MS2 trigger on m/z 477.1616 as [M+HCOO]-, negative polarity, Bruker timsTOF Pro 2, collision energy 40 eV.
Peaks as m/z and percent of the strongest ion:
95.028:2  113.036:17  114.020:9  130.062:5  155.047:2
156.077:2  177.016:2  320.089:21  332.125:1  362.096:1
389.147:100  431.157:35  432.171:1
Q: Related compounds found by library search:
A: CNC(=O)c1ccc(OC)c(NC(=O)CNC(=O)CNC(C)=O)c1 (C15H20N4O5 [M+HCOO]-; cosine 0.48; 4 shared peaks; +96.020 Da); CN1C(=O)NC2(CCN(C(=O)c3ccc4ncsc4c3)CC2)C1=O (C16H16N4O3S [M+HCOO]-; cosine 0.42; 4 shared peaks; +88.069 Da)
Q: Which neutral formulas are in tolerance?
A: C21H25FN4O3S (+0.6 ppm), C16H29ClN8S2 (-2.6 ppm), C17H25FN4O8 (-5.2 ppm); 197 CHNOPSFCl formulas within 10 ppm
Q: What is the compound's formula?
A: C21H25FN4O3S
Q: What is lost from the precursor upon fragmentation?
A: CH2O2 (formic acid from the adduct) to 431.157
Q: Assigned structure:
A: CC(=O)NCC(=O)NCC(=O)N1CCN(Cc2ccc(-c3ccccc3F)s2)CC1
Q: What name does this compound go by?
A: 2-acetamido-N-[2-(4-{[5-(2-fluorophenyl)thiophen-2-yl]methyl}piperazin-1-yl)-2-oxoethyl]acetamide
